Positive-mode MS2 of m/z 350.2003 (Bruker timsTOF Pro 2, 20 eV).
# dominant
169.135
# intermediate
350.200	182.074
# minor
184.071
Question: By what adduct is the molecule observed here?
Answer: [M+H]+
Question: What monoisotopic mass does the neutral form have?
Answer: 349.1921
Question: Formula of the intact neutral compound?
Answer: C19H28ClN3O
Question: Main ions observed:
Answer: 182.074 C10H13ClN+, 169.135 C9H17N2O+
Question: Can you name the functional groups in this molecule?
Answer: tertiary amine; urea; benzene ring; pyrrolidine; aryl chloride
Question: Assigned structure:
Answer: N1(C(=O)NCC2CCN(CCC)C2)CC(Cc2ccccc2Cl)C1
